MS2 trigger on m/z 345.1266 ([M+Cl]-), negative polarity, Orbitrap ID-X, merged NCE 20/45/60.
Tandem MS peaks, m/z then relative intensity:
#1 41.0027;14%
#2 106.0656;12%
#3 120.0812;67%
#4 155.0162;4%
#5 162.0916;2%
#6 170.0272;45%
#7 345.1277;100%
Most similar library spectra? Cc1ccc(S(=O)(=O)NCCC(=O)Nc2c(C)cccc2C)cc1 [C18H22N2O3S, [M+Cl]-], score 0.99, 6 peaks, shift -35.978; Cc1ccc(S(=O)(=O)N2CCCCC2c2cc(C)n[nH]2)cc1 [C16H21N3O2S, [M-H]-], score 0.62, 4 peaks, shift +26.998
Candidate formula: C15H23ClN4O
Functional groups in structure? tertiary amine; piperidine; pyrimidine; aryl chloride
What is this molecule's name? 5-chloro-N-methyl-N-{1-[(oxolan-2-yl)methyl]piperidin-4-yl}pyrimidin-2-amine
Elucidated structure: C1(N(C)c2ncc(Cl)cn2)CCN(CC2CCCO2)CC1
